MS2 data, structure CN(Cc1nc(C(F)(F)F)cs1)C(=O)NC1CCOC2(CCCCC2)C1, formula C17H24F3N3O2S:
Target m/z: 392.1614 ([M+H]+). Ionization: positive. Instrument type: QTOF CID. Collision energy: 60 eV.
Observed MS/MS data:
	165.994 | 78 <C5H3F3NS+>
	153.994 | 100 <C4H3F3NS+>
	133.988 | 53
	122.022 | 4
	107.087 | 3
	106.977 | 2
	93.071 | 7
	91.055 | 4
	81.071 | 4 <C6H9+>
	79.055 | 5
	77.040 | 4
CCS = 184.3
